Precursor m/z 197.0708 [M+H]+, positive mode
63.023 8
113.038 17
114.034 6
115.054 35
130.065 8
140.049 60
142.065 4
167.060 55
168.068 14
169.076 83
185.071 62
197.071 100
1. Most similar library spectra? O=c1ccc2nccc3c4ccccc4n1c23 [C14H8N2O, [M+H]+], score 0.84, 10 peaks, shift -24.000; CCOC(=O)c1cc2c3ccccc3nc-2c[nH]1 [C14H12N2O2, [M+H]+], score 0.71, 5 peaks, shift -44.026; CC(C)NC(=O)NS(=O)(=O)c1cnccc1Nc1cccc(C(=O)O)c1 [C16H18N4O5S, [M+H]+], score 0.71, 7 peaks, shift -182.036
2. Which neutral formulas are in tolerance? C12H8N2O (-0.7 ppm), C4H10ClFN6 (-2.2 ppm)
3. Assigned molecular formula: C12H8N2O
4. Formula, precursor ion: C12H9N2O+
5. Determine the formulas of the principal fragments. 169.076 C11H9N2+, 168.068 C11H8N2+, 167.060 C11H7N2+
6. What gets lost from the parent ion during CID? CO (carbon monoxide) to 169.076; CH2O (formaldehyde) to 167.060
7. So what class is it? Harmala alkaloids
8. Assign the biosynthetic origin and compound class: Alkaloids; Tryptophan alkaloids; Carboline alkaloids
9. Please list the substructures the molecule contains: aldehyde; benzene ring; pyridine; indole
10. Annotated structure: O=Cc1nccc2c1[nH]c1ccccc12
11. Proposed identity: 9H-pyrido[3,4-b]indole-1-carbaldehyde
12. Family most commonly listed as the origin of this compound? Simaroubaceae
13. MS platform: Orbitrap ID-X, MSn scans merged into one pseudo-MS2
14. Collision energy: stepped or merged NCE 20/40/45/60
